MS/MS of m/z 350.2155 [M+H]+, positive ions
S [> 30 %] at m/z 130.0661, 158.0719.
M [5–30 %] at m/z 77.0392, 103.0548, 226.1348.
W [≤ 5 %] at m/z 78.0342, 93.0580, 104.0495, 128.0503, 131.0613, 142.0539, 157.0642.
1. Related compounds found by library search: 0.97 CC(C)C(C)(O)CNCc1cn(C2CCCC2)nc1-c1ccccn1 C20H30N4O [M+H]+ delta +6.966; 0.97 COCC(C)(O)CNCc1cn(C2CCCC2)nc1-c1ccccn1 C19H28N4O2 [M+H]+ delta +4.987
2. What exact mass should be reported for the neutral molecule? 349.2078
3. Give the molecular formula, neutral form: C18H25F2N5
4. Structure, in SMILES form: NCCC(NCc1cn(C2CCCC2)nc1-c1ccccn1)C(F)F
5. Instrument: Bruker timsTOF Pro 2
6. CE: 60 eV
7. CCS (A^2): 187.8
